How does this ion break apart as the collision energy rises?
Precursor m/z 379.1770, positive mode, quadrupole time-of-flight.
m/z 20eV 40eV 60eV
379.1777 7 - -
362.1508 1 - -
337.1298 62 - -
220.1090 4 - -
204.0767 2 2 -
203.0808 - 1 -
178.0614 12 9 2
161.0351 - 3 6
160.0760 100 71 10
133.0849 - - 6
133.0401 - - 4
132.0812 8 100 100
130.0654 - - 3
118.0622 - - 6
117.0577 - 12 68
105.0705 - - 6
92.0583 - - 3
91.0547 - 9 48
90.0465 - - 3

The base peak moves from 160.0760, C10H10NO+, at the lowest energy to 132.0812, C9H10N+, at the highest.
Q: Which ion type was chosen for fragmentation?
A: [M+H]+
Q: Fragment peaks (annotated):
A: 337.1298 C18H17N4O3+; 178.0614 C8H8N3O2+; 160.0760 C10H10NO+; 132.0812 C9H10N+; 117.0577 C8H7N+; 91.0547 C7H7+
Q: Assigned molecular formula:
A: C21H22N4O3
Q: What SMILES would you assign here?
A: Cc1cc(C(=O)NCCN2C(=O)Cc3ccccc32)c2c(C(C)C)noc2n1
